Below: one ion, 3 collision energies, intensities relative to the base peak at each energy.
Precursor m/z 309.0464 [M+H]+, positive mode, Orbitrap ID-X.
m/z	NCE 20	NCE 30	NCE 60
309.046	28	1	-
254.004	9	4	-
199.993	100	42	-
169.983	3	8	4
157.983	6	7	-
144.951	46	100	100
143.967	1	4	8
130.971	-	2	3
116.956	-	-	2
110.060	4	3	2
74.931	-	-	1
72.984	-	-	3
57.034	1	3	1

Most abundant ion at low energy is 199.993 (C8H7ClNOS+); at high energy it is 144.951 (C5H2ClOS+).
FRAGMENTS	199.993 C8H7ClNOS+, 144.951 C5H2ClOS+
FORMULA	C14H13ClN2O2S
SMILES	Cc1cc(OC2CN(C(=O)c3ccc(Cl)s3)C2)ccn1
